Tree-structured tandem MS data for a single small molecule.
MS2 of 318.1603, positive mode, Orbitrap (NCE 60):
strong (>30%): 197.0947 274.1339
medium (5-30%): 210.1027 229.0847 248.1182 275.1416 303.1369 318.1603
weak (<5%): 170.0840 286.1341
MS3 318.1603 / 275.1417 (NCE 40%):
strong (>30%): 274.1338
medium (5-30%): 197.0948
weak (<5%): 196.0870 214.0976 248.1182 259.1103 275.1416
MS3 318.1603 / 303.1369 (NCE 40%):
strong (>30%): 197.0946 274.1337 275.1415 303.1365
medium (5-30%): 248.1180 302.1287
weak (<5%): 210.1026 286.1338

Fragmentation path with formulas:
C20H20N3O+, minus C2H3O gives C18H17N3+
C20H20N3O+, minus CH3 gives C19H17N3O+
Question: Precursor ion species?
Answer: [M+H]+
Question: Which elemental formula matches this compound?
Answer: C20H19N3O
Question: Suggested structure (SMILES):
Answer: COc1ccc(N2C(C)=Nc3ccc(C)c4nc(C)cc2c34)cc1
